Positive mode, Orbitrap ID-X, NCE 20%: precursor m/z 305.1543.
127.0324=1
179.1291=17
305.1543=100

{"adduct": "[M+H]+", "formula": "C14H20N6S"}
